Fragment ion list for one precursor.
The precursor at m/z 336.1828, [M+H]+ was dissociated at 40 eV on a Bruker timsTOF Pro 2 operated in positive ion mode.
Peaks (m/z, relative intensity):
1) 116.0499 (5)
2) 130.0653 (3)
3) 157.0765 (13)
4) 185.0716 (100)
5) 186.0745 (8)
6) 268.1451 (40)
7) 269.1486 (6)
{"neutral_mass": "335.1746", "precursor_ion": "C19H22N5O+", "fragments": "268.1451 C16H18N3O+; 185.0716 C11H9N2O+; 157.0765 C10H9N2+; 116.0499 C8H6N+", "formula": "C19H21N5O", "rdbe": "12", "groups": "amide; benzene ring; pyrrolidine; pyrazole", "name": "5-methyl-1-(4-{2-[(1H-pyrazol-1-yl)methyl]pyrrolidine-1-carbonyl}phenyl)-1H-pyrazole", "smiles": "Cc1ccnn1-c1ccc(C(=O)N2CCCC2Cn2cccn2)cc1"}
